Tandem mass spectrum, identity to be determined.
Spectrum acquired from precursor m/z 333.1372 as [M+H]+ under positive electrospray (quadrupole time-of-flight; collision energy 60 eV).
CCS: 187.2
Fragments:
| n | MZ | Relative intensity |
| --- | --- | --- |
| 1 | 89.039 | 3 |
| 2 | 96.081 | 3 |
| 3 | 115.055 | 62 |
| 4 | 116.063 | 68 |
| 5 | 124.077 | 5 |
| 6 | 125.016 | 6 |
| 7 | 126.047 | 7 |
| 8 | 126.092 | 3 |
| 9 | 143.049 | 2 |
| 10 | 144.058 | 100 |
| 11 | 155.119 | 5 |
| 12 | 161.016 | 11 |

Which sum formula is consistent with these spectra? C18H21ClN2O2
Candidate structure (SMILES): CN1CC2C(CCCN2C(=O)C2CC2c2cccc(Cl)c2)C1=O
